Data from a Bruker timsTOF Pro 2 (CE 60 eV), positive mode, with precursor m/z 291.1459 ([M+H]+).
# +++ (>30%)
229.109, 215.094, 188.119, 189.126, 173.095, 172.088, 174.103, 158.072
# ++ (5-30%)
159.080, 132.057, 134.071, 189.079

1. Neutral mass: 290.1379
2. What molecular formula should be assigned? C14H18N4O3
3. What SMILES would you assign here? Cn1nc(C(C)(C)C)c2cc(C(=O)NCC(=O)O)cnc21
4. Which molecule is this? 2-({3-tert-butyl-1-methyl-1H-pyrazolo[3,4-b]pyridin-5-yl}formamido)acetic acid
